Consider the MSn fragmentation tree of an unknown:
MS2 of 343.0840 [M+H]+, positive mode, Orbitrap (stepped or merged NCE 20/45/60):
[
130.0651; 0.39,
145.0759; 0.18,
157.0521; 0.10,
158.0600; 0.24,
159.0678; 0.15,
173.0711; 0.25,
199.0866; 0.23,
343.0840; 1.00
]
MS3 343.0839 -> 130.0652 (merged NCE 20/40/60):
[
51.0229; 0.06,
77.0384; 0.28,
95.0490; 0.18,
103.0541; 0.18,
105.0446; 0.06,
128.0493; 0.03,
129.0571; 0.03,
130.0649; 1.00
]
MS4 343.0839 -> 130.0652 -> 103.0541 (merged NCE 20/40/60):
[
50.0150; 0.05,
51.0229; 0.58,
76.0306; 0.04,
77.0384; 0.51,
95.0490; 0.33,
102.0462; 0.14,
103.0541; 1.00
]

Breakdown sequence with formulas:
C18H16ClN2O3+ -(C9H8ClNO3)-> C9H8N+ -(CHN)-> C8H7+
{"formula": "C18H15ClN2O3", "smiles": "O=C(COc1ccc(Cl)cc1)NCc1cccnc1-c1ccco1"}
